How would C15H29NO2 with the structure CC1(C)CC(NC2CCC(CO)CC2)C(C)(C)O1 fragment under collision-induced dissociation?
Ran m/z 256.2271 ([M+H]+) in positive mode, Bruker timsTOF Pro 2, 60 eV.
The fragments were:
65.038	19	C5H5+
67.055	93	C5H7+
70.065	29	C4H8N+
77.039	27	C6H5+
79.054	22	C6H7+
80.063	13	C6H8+
88.076	6	C4H10NO+
91.055	21	C7H7+
93.070	26	C7H9+
95.086	100	C7H11+
109.100	2	C8H13+
